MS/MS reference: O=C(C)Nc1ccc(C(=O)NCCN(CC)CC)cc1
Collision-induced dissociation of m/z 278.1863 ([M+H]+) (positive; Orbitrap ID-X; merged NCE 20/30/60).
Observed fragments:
strong (>30%): 120.044 205.097
medium (5-30%): 121.028 162.055 163.086 164.070 278.187
